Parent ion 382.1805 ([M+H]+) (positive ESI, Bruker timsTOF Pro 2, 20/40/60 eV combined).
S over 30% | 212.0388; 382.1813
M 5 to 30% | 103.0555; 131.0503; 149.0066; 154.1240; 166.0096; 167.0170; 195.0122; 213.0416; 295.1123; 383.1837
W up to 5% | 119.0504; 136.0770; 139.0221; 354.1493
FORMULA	C18H27N3O4S
PRECURSOR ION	C18H28N3O4S+
FRAGMENTS	295.1123 C14H19N2O3S+, 212.0388 C9H10NO3S+, 195.0122 C9H7O3S+, 167.0170 C8H7O2S+, 149.0066 C8H5OS+
SMILES	Cc1cc(C(=O)N2CCC(N3CCOCC3)C2C)cc(S(N)(=O)=O)c1C
